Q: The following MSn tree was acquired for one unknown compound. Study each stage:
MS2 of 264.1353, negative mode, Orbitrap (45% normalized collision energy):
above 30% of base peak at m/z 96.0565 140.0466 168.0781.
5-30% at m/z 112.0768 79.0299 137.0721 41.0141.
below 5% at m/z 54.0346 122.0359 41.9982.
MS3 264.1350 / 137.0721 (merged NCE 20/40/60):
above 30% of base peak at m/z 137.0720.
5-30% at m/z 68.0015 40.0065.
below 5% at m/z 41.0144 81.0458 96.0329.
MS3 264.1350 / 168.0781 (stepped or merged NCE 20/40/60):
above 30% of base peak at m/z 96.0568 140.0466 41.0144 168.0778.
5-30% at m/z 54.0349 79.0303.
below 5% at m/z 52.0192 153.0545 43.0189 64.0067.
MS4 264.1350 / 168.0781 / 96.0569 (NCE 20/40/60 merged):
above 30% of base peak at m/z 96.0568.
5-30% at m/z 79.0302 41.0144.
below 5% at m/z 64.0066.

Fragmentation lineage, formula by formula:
C13H18N3O3-, minus C6H9NO2 gives C7H9N2O-
C13H18N3O3-, minus C6H8O gives C7H10N3O2-, minus C3H4O2 gives C4H6N3-
How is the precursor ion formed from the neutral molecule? [M-H]-. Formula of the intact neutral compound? C13H19N3O3. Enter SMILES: CCOC(=O)c1[nH]nc(NC(=O)C(C)C2CC2)c1C.
